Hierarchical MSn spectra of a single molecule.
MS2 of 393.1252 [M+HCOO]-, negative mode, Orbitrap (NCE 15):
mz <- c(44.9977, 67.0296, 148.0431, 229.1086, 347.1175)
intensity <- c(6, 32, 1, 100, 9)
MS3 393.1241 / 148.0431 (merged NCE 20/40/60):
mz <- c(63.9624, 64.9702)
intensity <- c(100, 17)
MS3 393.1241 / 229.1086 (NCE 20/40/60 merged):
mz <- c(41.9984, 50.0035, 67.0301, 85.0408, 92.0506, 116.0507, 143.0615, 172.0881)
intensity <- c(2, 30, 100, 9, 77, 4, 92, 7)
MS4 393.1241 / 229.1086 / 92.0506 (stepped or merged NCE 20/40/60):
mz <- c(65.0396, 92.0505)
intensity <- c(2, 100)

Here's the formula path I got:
C17H21N4O5S-, minus C12H11N3O3 gives C5H10NO2S-
Q: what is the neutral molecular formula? C16H20N4O3S. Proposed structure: CN(C(=O)NCc1ccccc1-n1ccnc1)C1CCS(=O)(=O)C1.
